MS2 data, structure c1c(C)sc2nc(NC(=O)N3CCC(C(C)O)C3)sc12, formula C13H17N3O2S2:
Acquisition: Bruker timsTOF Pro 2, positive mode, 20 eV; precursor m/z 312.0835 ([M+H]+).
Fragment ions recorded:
98.0968 Th / 0.26; 116.1075 Th / 0.77; 142.0868 Th / 0.36; 171.0052 Th / 0.08; 196.9845 Th / 0.55; 198.9801 Th / 0.06; 312.0843 Th / 1.00
Collision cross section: 174.0
